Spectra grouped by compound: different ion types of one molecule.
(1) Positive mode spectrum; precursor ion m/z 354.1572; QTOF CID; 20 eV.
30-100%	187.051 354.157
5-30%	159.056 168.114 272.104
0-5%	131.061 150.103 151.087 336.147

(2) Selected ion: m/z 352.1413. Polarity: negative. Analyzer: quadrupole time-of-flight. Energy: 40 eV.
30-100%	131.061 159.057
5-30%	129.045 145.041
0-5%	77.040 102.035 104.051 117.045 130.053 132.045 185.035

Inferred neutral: 353.1499 from 354.1572 as [M+H]+, 353.1486 from 352.1413 as [M-H]-
Which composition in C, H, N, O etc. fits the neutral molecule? C18H19N5O3. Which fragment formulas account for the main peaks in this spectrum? from the [M-H]- precursor, 159.057 C9H7N2O-, 145.041 C8H5N2O-, 131.061 C8H7N2-, 129.045 C8H5N2-, 117.045 C7H5N2-. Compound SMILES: c1nc2ccccc2n(CC(=O)NC2CCOC2c2ccnn2C)c1=O.
